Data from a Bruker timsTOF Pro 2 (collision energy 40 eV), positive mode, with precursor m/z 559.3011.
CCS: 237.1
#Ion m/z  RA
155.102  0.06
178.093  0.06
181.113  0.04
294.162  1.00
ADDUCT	[2M+H]+
NEUTRAL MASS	279.1471
FORMULA	C15H21NO4
SMILES	CC1CN(CCOc2ccccc2C(=O)O)C(C)CO1
